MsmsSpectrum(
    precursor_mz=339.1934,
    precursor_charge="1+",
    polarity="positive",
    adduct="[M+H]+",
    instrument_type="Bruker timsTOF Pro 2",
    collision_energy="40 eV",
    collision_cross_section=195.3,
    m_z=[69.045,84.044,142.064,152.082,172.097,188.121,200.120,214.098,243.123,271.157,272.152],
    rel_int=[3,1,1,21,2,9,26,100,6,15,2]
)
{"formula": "C18H22N6O", "fragments": "271.157 C15H19N4O+; 243.123 C13H15N4O+; 214.098 C12H12N3O+; 152.082 C7H10N3O+", "rdbe": "11", "smiles": "Cc1ccccc1-c1cc(NC(=O)NCCCn2ccnc2)n(C)n1"}
